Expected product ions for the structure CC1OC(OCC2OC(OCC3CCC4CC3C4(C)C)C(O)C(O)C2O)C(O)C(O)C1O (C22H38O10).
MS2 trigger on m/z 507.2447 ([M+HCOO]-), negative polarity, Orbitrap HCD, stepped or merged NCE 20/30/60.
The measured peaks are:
461.238=61.1 C22H37O10-, 315.179=100.0 C16H27O6-, 101.024=39.0 C4H5O3-, 85.029=20.2 C4H5O2-, 73.029=19.1 C3H5O2-, 71.013=28.4 C3H3O2-, 59.014=28.6 C2H3O2-, 44.998=20.1 CHO2-
